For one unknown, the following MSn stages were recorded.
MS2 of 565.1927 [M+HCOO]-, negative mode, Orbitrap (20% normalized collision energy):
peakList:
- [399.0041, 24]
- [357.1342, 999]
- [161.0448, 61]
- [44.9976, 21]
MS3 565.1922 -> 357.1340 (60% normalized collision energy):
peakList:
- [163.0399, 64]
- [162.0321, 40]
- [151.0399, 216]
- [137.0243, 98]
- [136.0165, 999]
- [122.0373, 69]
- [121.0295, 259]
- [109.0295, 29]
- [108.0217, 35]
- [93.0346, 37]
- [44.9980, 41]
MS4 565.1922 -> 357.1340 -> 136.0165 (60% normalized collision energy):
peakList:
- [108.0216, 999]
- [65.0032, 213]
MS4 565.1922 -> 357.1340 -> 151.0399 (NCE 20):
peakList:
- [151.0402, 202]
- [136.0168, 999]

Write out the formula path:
C27H33O13- -(C7H12O7)-> C20H21O6- -(C13H17O3)-> C7H4O3-
C27H33O13- -(C7H12O7)-> C20H21O6- -(C12H14O3)-> C8H7O3-
{"formula": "C26H32O11", "np_class": "Shikimates and Phenylpropanoids / Lignans / Furofuranoid lignans", "smiles": "COc1cc(C2OCC3C(c4ccc(OC5OC(CO)C(O)C(O)C5O)c(OC)c4)OCC23)ccc1O", "name": "Epipinoresinol-4'-O-|A-D-glucoside"}
